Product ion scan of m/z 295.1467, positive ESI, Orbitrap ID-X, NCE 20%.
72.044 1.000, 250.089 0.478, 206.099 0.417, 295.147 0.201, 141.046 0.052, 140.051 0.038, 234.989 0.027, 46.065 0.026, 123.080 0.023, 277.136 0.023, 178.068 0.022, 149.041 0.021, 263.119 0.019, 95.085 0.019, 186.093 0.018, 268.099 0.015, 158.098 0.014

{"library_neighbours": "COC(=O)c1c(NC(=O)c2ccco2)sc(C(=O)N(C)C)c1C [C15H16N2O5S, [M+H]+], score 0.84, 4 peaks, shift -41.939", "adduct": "[M+H]+", "candidate_formulas": "C12H20F2N2O4 (+1.1 ppm), C14H24ClFO3 (-1.3 ppm), C15H19F5 (-4.3 ppm); 13 CHNOPSFCl formulas within 5 ppm", "formula": "C12H20F2N2O4", "fragments": "250.089 C10H14F2NO4+, 206.099 C9H14F2NO2+, 72.044 C3H6NO+", "smiles": "CCOC(=O)C(F)(F)C1(O)CCN(C(=O)N(C)C)CC1"}
